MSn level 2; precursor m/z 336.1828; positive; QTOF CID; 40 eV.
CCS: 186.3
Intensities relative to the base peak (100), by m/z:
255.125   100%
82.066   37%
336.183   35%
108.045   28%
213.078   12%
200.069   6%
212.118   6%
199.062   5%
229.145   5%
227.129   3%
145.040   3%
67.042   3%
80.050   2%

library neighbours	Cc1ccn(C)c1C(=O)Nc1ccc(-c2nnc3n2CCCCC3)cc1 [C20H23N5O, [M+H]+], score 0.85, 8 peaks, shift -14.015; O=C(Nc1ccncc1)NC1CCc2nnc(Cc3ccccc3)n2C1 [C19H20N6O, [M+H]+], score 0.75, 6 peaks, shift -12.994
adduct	[M+H]+
formula	C19H21N5O
groups	amide, benzene ring
smiles	Cn1cccc1C(=O)Nc1cccc(-c2nnc3n2CCCCC3)c1
